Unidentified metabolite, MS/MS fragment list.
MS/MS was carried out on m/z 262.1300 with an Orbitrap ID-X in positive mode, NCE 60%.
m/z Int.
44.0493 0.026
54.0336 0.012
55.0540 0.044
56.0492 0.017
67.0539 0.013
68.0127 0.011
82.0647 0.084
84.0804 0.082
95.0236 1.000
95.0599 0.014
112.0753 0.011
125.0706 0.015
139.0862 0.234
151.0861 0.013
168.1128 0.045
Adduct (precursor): [M+H]+
Molecular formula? C12H15N5O2
Can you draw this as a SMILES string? c1(C(=O)N2CCCC(c3nc(C)no3)C2)cn[nH]c1
